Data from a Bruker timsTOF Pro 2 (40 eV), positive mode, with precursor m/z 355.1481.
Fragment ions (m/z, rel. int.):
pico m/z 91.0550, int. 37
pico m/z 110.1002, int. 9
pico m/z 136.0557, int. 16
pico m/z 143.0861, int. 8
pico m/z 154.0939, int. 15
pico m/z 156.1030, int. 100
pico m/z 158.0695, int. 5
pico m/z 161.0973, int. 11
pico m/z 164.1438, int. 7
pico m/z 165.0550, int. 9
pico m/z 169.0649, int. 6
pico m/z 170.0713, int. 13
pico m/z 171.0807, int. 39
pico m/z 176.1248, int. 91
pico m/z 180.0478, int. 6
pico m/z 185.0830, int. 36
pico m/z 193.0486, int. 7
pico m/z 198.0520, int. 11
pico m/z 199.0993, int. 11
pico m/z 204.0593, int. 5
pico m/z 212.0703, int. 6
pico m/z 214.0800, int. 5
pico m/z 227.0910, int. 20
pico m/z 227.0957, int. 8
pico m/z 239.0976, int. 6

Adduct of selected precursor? [M+H]+
Interpret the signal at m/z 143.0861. C11H11+
Assign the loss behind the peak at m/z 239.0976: C8H6N
Elemental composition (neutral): C20H22N2O2S
Can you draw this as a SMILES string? CC(C)c1cccc2c1CCN(S(=O)(=O)Cc1cccc(C#N)c1)C2
